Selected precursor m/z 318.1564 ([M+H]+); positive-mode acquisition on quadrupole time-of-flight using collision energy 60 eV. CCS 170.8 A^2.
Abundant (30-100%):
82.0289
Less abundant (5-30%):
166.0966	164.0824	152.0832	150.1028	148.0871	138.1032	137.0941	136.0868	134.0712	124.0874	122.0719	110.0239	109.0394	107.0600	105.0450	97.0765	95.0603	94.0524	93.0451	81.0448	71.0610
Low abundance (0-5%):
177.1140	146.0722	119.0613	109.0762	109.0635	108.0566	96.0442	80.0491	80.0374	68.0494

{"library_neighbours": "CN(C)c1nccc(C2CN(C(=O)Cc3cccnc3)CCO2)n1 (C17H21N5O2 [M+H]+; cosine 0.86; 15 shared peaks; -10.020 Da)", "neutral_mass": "317.1488", "candidate_formulas": "C15H19N5O3 (+1.1 ppm), C8H25ClN7O2P (-1.5 ppm), C13H21F2N5S (+1.7 ppm), C13H18F3N5O (+8.8 ppm); 31 CHNOPSFCl formulas within 10 ppm", "formula": "C15H19N5O3", "groups": "amide, morpholine, pyrimidine", "smiles": "Cc1cc(C(=O)N2CCOC(c3ccnc(N(C)C)n3)C2)on1"}
